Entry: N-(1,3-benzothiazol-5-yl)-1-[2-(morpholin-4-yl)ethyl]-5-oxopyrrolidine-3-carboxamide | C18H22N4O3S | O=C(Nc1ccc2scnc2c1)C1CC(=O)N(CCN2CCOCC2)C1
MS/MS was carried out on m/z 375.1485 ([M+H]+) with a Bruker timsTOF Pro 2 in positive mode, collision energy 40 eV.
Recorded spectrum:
m/z | интенсивность
:--- | :---
288.080 | 100
110.060 | 42
233.039 | 9
245.038 | 7
163.033 | 6
259.054 | 5
205.044 | 5
231.059 | 4
114.092 | 4
375.149 | 4
244.055 | 4
82.066 | 3
126.055 | 3
151.033 | 3
270.070 | 2
Ion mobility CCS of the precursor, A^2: 187.4
